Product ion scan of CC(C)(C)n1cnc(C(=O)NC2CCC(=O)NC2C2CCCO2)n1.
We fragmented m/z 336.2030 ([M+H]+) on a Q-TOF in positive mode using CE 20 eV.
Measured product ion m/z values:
113.046:2 168.102:6 211.108:2 262.130:48 280.141:100 318.193:6 336.203:14
